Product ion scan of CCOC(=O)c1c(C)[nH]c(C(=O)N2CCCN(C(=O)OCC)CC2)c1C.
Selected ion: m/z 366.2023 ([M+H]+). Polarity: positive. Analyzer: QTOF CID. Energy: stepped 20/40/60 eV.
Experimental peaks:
Strong (over 30%): 127.0870, 166.0504, 173.1292, 194.0819
Medium (5 to 30%): 99.0555, 99.0918, 120.0444, 148.0396, 199.1084, 320.1610, 366.2022
Weak (up to 5%): 84.0808, 94.0650, 101.1074, 102.0553, 122.0604
